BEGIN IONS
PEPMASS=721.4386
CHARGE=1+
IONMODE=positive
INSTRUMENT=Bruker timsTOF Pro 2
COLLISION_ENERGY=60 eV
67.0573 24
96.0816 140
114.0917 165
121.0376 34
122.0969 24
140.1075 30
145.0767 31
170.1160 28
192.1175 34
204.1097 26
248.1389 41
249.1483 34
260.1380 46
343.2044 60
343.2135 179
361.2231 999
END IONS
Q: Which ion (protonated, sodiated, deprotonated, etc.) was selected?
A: [2M+H]+
Q: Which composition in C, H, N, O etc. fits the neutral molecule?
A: C19H28N4O3
Q: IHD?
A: 8
Q: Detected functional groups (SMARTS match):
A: amide; alcohol; tertiary amine; morpholine
Q: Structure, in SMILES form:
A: Cc1cnc(C(=O)N2CC(C)(C)OC3(CN(CC4(O)CCC4)C3)C2)cn1
